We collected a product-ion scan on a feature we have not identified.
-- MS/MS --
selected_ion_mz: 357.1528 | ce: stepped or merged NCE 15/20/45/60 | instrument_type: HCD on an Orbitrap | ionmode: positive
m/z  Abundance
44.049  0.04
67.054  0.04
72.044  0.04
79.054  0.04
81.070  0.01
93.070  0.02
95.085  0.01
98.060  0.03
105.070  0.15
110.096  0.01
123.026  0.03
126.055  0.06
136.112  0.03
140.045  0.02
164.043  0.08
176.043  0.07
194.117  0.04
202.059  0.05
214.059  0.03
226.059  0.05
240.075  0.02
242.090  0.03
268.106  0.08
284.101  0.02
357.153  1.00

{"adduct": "[M+H]+", "precursor_ion": "C16H20F3N4O2+", "fragments": "268.106 C13H13F3N3+; 176.043 C6H5F3N3+; 164.043 C5H5F3N3+; 126.055 C6H8NO2+; 105.070 C8H9+", "formula": "C16H19F3N4O2", "rdbe": "8", "smiles": "O=C1COC2(CC3CCC(C2)N3c2nccc(C(F)(F)F)n2)CN1C"}
